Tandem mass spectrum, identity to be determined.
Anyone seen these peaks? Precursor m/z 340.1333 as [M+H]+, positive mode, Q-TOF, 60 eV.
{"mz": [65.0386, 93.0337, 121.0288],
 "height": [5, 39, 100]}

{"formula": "C15H21N3O4S", "smiles": "NS(=O)(=O)N1CCN(C(=O)c2ccc(OCC3CC3)cc2)CC1"}
